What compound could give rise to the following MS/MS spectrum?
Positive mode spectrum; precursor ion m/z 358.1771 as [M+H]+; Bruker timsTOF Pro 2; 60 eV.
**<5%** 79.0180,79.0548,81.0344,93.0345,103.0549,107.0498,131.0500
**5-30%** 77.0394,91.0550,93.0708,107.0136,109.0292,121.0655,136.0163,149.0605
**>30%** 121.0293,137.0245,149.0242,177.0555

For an [M+H]+ ion, the uncharged species has mass 358.1771 - 1.0073 = 357.1698 Da.
Formula: C19H23N3O4, +2.7 ppm, RDBE 10 (one of 53 candidates at 10 ppm).
Going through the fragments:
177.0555 C10H9O3+, loss of C9H15N3O
149.0605 C9H9O2+, loss of C10H15N3O2
149.0242 C8H5O3+, loss of C11H19N3O
137.0245 C7H5O3+, loss of C12H19N3O
121.0293 C7H5O2+, loss of C12H19N3O2
107.0136 C6H3O2+, loss of C13H21N3O2
93.0708 C7H9+, loss of C12H15N3O4
Likely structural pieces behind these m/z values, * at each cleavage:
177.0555 *C(=O)c1ccc2c(c1)OCCCO2
149.0605 *c1ccc2c(c1)OCCCO2
The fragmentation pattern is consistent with Cc1nnc(C2CCCN(C(=O)c3ccc4c(c3)OCCCO4)C2C)o1, formula C19H23N3O4.
The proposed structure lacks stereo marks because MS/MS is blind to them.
